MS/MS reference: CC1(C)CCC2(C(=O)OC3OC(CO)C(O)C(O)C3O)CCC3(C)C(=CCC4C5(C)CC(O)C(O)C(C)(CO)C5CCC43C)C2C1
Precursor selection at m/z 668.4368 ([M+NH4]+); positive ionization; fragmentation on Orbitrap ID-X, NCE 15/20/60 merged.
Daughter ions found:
abundant (>30%)	95.0853 [C7H11+] / 119.0854 [C9H11+] / 145.1012 [C11H13+] / 205.1589 [C14H21O+] / 407.3318 [C29H43O+] / 453.3367 [C30H45O3+]
less abundant (5-30%)	105.0697 [C8H9+] / 121.1009 [C9H13+]
